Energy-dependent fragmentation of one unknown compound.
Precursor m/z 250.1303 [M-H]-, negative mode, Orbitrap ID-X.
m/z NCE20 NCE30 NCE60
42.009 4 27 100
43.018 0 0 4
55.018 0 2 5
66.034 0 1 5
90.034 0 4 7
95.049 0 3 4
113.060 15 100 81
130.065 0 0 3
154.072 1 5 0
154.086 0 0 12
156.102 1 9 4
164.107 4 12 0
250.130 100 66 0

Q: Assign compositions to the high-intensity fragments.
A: 164.107 C10H14NO-; 113.060 C6H9O2-
Q: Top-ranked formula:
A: C11H17N5O2
Q: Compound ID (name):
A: 4-[(1S)-2,2-dimethylcyclopropanecarbonyl]-2-(1H-1,2,3,4-tetrazol-5-yl)morpholine
Q: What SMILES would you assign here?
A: CC1(C)CC1C(=O)N1CCOC(c2nn[nH]n2)C1
